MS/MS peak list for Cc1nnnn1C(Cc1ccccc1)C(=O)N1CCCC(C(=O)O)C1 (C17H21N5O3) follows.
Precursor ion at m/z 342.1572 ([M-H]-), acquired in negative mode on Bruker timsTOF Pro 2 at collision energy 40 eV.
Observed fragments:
83.036(100) (C2H3N4-),116.051(7) (C8H6N-),128.072(42) (C6H10NO2-),214.124(5) (C14H16NO-)
